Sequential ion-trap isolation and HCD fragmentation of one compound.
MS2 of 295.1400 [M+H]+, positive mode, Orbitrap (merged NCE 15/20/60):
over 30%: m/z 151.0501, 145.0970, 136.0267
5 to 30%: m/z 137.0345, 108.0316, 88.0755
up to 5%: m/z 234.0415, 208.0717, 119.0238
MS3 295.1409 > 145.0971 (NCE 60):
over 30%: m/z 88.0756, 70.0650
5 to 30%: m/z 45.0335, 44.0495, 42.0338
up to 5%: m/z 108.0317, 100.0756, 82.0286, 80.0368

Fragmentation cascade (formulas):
C13H19N4O4+ -(C7H6N2O2)-> C6H13N2O2+
Question: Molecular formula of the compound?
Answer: C13H18N4O4
Question: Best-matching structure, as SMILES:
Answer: COc1ccc(NC(=O)NCC(=O)N2CCOCC2)cn1
